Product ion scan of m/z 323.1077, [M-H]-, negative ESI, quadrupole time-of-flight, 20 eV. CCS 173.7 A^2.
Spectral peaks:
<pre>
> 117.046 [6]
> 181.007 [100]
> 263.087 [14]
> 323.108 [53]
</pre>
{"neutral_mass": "324.1144", "formula": "C15H20N2O4S", "rdbe": "7", "name": "3-(4-cyanobenzenesulfonamido)-5,5-dimethylhexanoic acid", "smiles": "CC(C)(C)CC(CC(=O)O)NS(=O)(=O)c1ccc(C#N)cc1"}
